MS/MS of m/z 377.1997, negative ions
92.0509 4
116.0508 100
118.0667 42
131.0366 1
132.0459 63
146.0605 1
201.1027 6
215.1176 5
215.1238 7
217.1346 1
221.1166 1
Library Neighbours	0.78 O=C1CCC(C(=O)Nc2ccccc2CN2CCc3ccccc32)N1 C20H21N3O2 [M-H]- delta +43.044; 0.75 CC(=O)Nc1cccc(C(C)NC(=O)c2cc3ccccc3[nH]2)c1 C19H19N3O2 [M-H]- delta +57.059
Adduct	[M-H]-
Formula	C22H26N4O2
Groups	amide, aniline nitrogen, urea, benzene ring, piperidine
Smiles	NC(=O)N1CCC(C(=O)Nc2ccccc2CN2CCc3ccccc32)CC1
Name	N4-{2-[(2,3-dihydro-1H-indol-1-yl)methyl]phenyl}piperidine-1,4-dicarboxamide
Instrument	Bruker timsTOF Pro 2
Collision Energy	60 eV
Ccs	193.7
